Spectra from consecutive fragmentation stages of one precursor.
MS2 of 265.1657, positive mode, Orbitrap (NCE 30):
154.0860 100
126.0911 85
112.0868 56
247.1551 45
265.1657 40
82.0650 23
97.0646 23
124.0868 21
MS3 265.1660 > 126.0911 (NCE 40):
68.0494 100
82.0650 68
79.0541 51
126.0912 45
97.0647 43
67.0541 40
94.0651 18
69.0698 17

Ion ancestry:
C13H21N4O2+ -(C6H9N3O)-> C7H12NO+
Adduct: [M+H]+
Formula: C13H20N4O2
Smiles: c1(NC(=O)C23CNCC2CCOC3)cnn(C)c1C
